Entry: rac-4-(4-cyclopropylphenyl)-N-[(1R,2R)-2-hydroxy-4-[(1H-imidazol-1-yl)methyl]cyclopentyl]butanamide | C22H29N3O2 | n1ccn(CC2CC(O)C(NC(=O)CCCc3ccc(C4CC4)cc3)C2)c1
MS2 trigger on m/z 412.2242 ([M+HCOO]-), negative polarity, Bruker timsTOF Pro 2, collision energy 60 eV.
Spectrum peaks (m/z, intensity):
dominant: [67.0294]
intermediate: [131.0842, 202.1238, 255.1496]
minor: [110.0624]
